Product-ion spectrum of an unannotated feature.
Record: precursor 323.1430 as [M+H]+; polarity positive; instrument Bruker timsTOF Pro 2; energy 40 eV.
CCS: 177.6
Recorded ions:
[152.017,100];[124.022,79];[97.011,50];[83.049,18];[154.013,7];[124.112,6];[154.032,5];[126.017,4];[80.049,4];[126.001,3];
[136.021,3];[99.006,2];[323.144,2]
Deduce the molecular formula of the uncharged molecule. C16H22N2O3S
Predicted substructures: amide, morpholine, thiazole
Q: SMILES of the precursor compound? C(C)C1CN(C(=O)c2scnc2C2CC2)CC2(CCOC2)O1
